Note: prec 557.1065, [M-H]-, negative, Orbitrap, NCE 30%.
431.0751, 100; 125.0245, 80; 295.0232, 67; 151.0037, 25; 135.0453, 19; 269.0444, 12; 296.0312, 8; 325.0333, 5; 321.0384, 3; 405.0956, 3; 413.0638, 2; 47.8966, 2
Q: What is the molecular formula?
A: C30H22O11
Q: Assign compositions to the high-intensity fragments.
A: 431.0751 C24H15O8-; 295.0232 C16H7O6-; 125.0245 C6H5O3-
Q: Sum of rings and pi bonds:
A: 20
Q: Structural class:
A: Biflavonoids and polyflavonoids
Q: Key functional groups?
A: ketone, phenol, benzene ring
Q: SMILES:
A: O=C1CC(c2ccc(O)cc2)Oc2c1c(O)cc(O)c2C1C(=O)c2c(O)cc(O)cc2OC1c1ccc(O)c(O)c1
